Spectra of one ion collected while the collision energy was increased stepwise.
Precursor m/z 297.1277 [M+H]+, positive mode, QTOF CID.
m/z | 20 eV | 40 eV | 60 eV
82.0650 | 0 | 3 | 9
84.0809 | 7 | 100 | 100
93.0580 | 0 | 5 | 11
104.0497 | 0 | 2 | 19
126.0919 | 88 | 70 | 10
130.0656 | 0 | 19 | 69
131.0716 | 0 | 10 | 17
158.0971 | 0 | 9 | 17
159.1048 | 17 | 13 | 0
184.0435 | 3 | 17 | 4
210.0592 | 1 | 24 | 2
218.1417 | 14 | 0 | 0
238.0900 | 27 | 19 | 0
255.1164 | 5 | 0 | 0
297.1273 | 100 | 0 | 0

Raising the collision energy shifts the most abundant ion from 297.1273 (C14H21N2O3S+) to 84.0809 (C5H10N+).
Suggest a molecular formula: C14H20N2O3S
Structural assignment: CC(=O)NC1CCCN(c2ccccc2S(C)(=O)=O)C1
